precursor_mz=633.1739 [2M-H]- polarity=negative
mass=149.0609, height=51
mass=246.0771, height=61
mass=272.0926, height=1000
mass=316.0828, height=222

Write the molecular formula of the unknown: C16H15NO6
Give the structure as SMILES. N(Cc1ccc(C(=O)O)o1)C(=O)Cc1ccc2c(c1)OCCO2
Which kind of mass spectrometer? Bruker timsTOF Pro 2
Which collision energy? 40 eV
Collision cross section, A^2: 246.5
